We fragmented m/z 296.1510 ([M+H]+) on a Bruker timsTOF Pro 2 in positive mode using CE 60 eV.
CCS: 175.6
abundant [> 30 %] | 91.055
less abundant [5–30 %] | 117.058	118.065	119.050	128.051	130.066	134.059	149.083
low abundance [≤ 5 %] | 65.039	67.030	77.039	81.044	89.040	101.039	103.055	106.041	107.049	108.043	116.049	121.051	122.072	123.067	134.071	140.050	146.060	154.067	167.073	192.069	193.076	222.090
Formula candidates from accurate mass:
C16H17N5O (+1.4 ppm), C14H22N3O2P (-4.2 ppm), C11H17F4N5 (+5.8 ppm); 19 CHNOPSFCl formulas within 10 ppm
Empirical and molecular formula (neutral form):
C16H17N5O
Formula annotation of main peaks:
130.066 C9H8N+, 119.050 C8H7O+, 91.055 C7H7+
Q: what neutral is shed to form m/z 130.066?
C7H10N4O
Do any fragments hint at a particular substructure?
91.055 = benzyl/tropylium, 77.039 = phenyl
Proposed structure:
CCc1nn(C)c2[nH]nc(NC(=O)C3Cc4ccccc43)c12
State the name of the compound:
N-{4-ethyl-6-methyl-1H,6H-[1,2]diazolo[3,4-c]pyrazol-3-yl}bicyclo[4.2.0]octa-1,3,5-triene-7-carboxamide
